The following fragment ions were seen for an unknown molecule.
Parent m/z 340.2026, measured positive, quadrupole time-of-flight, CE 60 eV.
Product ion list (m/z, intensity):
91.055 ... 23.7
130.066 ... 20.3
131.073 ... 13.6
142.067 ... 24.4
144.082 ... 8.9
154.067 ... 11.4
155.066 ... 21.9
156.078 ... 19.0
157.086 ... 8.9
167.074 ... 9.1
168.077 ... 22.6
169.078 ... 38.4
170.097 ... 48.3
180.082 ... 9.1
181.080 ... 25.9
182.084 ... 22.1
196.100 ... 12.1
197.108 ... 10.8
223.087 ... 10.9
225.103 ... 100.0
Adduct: [M+H]+
Neutral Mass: 339.1947
Formula: C20H25N3O2
Smiles: C1CCc2c1c(C(=O)NC1CCCCC1O)nn2-c1ccccc1C
